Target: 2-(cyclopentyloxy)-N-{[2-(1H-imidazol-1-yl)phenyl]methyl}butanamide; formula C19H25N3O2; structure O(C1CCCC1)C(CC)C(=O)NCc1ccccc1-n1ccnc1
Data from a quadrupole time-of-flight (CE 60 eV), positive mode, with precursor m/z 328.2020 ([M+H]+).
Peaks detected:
130.0661	999
157.0768	850
156.0689	564
103.0550	418
116.0505	115
77.0389	65
117.0572	60
155.0611	51
184.0877	51
118.0655	35
128.0504	34
89.0394	23
